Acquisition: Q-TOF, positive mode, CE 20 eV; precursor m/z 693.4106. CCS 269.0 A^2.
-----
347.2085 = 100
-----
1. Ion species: [2M+H]+
2. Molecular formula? C18H26N4O3
3. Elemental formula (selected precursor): C36H53N8O6+
4. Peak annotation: 347.2085 C18H27N4O3+
